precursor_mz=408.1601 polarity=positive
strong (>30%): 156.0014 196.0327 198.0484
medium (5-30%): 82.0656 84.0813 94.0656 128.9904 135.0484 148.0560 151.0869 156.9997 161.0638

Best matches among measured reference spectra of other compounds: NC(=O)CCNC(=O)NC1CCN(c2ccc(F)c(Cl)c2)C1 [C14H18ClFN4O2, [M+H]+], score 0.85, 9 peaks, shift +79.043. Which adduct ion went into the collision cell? [M+H]+. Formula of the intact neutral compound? C19H23ClFN5O2. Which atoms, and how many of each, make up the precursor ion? C19H24ClFN5O2+. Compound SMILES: C(=O)(NC1CCN(c2ccc(Cl)c(F)c2)C1)N1CCC(c2nc(C)no2)CC1. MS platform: Bruker timsTOF Pro 2. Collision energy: 60 eV. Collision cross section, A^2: 200.5.
